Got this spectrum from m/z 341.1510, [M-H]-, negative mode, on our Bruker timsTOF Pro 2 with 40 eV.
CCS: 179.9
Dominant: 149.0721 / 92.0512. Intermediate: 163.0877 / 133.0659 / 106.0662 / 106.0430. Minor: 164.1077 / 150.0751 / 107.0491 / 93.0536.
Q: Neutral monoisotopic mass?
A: 342.1580
Q: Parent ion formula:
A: C19H21N2O4-
Q: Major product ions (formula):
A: 163.0877 C9H11N2O-, 149.0721 C8H9N2O-, 133.0659 C9H9O-, 106.0430 C7H6O-, 92.0512 C6H6N-
Q: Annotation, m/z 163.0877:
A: C9H11N2O-
Q: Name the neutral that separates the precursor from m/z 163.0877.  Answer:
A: C10H10O3
Q: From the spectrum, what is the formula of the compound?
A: C19H22N2O4
Q: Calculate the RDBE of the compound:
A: 10
Q: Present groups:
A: carboxylic acid; amide; methoxy; benzene ring; pyridine
Q: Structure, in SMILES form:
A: COc1ccccc1CC(C)N(C)C(=O)c1ccc(C(=O)O)c(C)n1
Q: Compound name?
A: 6-{[1-(2-methoxyphenyl)propan-2-yl](methyl)carbamoyl}-2-methylpyridine-3-carboxylic acid
